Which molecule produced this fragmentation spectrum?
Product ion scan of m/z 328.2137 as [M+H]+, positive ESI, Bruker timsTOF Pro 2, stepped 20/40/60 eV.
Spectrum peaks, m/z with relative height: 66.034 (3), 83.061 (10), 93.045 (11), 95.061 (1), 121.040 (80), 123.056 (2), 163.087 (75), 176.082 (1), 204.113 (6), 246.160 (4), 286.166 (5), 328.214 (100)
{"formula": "C18H25N5O", "smiles": "CC(C)Nc1ccc(C(=O)N2CCCCC2c2ccnn2C)cn1"}
